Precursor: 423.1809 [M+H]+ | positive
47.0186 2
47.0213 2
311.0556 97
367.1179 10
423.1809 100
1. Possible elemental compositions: C13H24ClF5N8 (+0.9 ppm), C25H26O6 (+1.6 ppm), C20H27ClF4N2O (-2.8 ppm), C15H33ClF2N4OS2 (-3.8 ppm); 85 CHNOPSFCl formulas within 5 ppm
2. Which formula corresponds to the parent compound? C25H26O6
3. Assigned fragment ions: 367.1179 C21H19O6+, 311.0556 C17H11O6+
4. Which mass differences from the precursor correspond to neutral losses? C4H8 (butene) to 367.1179
5. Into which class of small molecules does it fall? Flavones
6. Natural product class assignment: Shikimates and Phenylpropanoids > Flavonoids > Flavones
7. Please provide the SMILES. CC(C)=CCc1c(-c2ccc(O)cc2O)oc2c(CC=C(C)C)c(O)cc(O)c2c1=O
8. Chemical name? Mulberrin
9. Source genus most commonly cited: Morus
10. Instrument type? Orbitrap ID-X
11. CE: 20% (normalized)
